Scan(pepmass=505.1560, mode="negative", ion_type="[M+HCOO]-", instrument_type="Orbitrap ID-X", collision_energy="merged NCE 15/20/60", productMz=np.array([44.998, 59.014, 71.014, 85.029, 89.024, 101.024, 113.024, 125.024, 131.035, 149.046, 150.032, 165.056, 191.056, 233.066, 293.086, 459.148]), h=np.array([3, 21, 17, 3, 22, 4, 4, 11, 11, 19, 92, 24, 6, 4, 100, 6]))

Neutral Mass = 460.1581
Precursor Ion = C21H29O14-
Fragments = 293.086 C11H17O9-, 165.056 C9H9O3-, 150.032 C8H6O3-, 149.046 C5H9O5-, 131.035 C5H7O4-, 89.024 C3H5O3-, 71.014 C3H3O2-, 59.014 C2H3O2-
Diagnostic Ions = 113.024 = hexuronic-acid or hexose ring fragment; 59.014 = acetate or sugar cross-ring ion
Formula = C20H28O12
Rdbe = 7
Class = Organooxygen compounds / Carbohydrates and carbohydrate conjugates
Groups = ketone; alcohol; methoxy; glycoside; benzene ring
Smiles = COc1cc(C(C)=O)ccc1OC1OC(COC2OCC(O)C(O)C2O)C(O)C(O)C1O
Name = Neolloydosin
